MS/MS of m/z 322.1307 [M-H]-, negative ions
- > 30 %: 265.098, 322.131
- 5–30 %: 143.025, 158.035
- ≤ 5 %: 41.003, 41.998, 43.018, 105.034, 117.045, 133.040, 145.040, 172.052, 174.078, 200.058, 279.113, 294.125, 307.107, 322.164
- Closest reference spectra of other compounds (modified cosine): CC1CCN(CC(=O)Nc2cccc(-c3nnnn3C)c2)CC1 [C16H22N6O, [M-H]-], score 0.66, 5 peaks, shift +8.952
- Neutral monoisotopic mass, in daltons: 323.1382
- What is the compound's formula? C17H17N5O2
- Translate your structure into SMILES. COC(C(=O)Nc1cccc(-c2nnnn2C)c1)c1ccccc1
- Which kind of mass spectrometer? Orbitrap ID-X
- Which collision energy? NCE 30%
